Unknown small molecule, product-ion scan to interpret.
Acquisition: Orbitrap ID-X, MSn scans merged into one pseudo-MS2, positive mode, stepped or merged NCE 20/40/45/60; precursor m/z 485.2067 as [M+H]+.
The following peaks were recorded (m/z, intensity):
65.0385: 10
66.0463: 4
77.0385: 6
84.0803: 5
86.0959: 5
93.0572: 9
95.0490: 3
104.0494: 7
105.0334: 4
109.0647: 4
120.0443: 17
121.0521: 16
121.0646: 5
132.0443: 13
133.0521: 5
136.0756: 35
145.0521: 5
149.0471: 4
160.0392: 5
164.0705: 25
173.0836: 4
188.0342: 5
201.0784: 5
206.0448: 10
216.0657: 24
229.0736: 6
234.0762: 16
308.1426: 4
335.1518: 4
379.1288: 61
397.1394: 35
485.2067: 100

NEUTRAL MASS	484.1998
PRECURSOR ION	C29H29N2O5+
FRAGMENTS	379.1288 C21H19N2O5+; 216.0657 C12H10NO3+; 164.0705 C9H10NO2+; 136.0756 C8H10NO+; 132.0443 C8H6NO+; 121.0521 C7H7NO+; 120.0443 C7H6NO+; 65.0385 C5H5+
DIAGNOSTIC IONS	77.0385 = phenyl
FORMULA	C29H28N2O5
RDBE	17
GROUPS	amide; ketone; methoxy; benzene ring; pyridine
SMILES	CCOc1ccc2c(c1)c(=O)c(C(=O)c1ccc(CC)cc1)cn2CC(=O)Nc1ccccc1OC
